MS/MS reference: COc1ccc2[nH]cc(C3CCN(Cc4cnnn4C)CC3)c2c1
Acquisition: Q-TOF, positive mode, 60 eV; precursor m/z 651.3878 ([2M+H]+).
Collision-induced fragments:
strong (>30%): 243.1496 [C15H19N2O+] 298.1917
medium (5-30%): 125.1092 212.1100 326.1999 [C18H24N5O+] 160.0775 [C10H10NO+] 214.1229 [C14H16NO+] 185.0833 200.1088 [C13H14NO+] 202.1218 [C13H16NO+]
weak (<5%): 122.0972
CCS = 258.2
